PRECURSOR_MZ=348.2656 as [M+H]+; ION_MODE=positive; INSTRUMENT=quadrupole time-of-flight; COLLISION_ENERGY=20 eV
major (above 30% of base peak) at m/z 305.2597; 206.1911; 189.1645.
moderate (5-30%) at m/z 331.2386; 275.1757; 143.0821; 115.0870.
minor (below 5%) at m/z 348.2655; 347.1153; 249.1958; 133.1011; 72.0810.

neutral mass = 347.2573
precursor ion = C20H34N3O2+
fragments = 331.2386 C20H31N2O2+; 305.2597 C19H33N2O+; 275.1757 C16H23N2O2+; 206.1911 C14H24N+; 189.1645 C14H21+; 143.0821 C6H11N2O2+; 115.0870 C5H11N2O+; 72.0810 C4H10N+
neutral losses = H3N (ammonia) to 331.2386; CHNO (isocyanic acid) to 305.2597
diagnostic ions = 72.0810 = valine immonium
formula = C20H33N3O2
rdbe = 6
groups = amide; urea; benzene ring
smiles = Cc1cc(C(C)(C)C)cc(C)c1CCNC(=O)C(NC(N)=O)C(C)C
